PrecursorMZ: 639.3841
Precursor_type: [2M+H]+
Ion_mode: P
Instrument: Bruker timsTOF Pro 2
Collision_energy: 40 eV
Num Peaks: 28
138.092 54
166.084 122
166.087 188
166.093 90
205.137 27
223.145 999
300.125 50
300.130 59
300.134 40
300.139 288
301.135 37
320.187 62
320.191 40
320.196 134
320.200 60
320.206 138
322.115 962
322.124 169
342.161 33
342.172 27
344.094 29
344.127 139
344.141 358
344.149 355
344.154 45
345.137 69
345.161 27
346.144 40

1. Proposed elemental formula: C17H25N3O3
2. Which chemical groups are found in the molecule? alcohol, urea, pyrrolidine
3. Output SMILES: CCC(NC(=O)N1CC2CC3CC2C1C3O)c1c(C)noc1C
